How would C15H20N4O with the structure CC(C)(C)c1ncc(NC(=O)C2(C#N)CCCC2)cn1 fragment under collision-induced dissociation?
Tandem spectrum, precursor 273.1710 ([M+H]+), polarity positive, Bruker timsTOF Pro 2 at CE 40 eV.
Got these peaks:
122.035 8
135.043 2
136.088 10
137.072 4
148.051 5
151.111 4
162.067 6
163.076 19
177.114 6
178.098 100
230.118 4
243.125 8
246.160 2
257.140 7
258.147 10
273.172 14
CCS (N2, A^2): 175.0
